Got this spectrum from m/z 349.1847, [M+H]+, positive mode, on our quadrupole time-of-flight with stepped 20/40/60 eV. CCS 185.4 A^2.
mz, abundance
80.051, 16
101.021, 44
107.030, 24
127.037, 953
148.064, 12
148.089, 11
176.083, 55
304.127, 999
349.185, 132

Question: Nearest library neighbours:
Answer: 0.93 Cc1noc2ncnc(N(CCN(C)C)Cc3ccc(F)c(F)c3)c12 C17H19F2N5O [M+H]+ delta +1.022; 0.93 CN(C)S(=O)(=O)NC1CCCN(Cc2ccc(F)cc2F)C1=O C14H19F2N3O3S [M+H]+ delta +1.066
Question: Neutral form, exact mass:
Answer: 348.1762
Question: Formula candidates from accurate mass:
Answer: C16H28O8 (-2.9 ppm), C18H22F2N4O (+3.6 ppm), C17H26F2O5 (+7.4 ppm); 42 CHNOPSFCl formulas within 10 ppm
Question: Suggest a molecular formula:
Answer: C18H22F2N4O
Question: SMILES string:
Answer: c1(CN(CCN(C)C)C(=O)c2ccnc(NC)c2)ccc(F)c(F)c1
